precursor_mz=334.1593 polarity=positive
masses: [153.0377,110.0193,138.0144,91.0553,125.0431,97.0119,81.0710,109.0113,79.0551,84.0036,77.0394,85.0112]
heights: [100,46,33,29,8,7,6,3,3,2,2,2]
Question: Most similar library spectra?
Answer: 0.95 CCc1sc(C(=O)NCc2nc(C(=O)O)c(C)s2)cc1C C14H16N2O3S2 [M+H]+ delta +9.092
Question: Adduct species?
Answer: [M+H]+
Question: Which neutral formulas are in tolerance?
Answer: C22H20FNO (-2.6 ppm), C17H23N3O2S (+2.8 ppm), C12H24ClN7S (+5.3 ppm), C19H24ClNO2 (+7.4 ppm), C14H25Cl2N5 (+10.0 ppm); 47 CHNOPSFCl formulas within 10 ppm
Question: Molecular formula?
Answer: C17H23N3O2S
Question: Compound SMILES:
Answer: CCc1sc(C(=O)NC(c2nc(C3CC3)no2)C(C)C)cc1C
Question: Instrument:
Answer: Bruker timsTOF Pro 2
Question: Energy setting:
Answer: 60 eV
Question: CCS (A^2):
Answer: 183.9
